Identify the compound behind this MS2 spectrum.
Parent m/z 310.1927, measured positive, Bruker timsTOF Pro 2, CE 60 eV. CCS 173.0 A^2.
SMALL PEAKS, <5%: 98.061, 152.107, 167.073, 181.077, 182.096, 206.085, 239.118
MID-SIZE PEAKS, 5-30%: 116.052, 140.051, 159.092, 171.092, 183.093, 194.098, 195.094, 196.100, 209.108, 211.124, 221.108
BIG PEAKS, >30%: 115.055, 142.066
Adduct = [M+H]+
Precursor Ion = C19H24N3O+
Fragments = 171.092 C11H11N2+; 142.066 C10H8N+; 140.051 C10H6N+
Formula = C19H23N3O
Name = 3-methyl-2-[3-(pyrrolidine-1-carbonyl)pyrrolidin-1-yl]quinoline
Smiles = Cc1cc2ccccc2nc1N1CCC(C(=O)N2CCCC2)C1
